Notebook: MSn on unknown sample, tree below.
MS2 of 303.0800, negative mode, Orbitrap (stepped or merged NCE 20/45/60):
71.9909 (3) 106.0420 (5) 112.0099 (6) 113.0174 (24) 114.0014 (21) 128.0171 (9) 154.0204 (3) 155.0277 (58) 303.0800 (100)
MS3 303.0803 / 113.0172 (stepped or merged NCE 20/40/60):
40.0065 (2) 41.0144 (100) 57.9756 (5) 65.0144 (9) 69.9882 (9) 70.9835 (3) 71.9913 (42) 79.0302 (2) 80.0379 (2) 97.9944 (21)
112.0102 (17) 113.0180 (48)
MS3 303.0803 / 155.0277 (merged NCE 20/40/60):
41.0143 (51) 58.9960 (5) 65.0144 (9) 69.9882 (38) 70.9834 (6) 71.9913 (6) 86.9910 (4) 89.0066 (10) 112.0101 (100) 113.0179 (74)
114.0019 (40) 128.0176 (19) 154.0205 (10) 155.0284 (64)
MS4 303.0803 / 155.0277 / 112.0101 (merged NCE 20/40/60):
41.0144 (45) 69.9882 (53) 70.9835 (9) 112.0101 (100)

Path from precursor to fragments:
C15H15N2O3S-, minus C11H10O3 gives C4H5N2S-
C15H15N2O3S-, minus C9H8O2 gives C6H7N2OS-, minus C2H3O gives C4H4N2S-
- PRECURSOR_TYPE: [M-H]-
- What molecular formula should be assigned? C15H16N2O3S
- Any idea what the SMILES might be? COc1ccc(CC(=O)Nc2nc(C)c(C(C)=O)s2)cc1
